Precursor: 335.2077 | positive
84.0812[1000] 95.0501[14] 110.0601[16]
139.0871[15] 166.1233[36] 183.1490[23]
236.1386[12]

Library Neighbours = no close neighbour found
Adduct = [M+H]+
Neutral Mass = 334.2005
Formula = C17H26N4O3
Precursor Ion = C17H27N4O3+
Fragments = 166.1233 C10H16NO+; 84.0812 C5H10N+
Smiles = CCc1onc(C)c1NC(=O)NC1(C(=O)NCC2CC2)CCCC1
Instrument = Bruker timsTOF Pro 2
Collision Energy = 40 eV
Ccs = 181.1
